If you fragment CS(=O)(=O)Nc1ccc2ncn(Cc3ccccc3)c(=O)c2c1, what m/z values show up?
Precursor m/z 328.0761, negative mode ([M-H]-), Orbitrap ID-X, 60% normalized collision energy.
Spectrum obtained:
76.9701 = 9, 115.0303 = 20, 158.0361 = 98, 159.0439 = 100, 237.0218 = 32, 249.0916 = 7, 250.0991 = 3
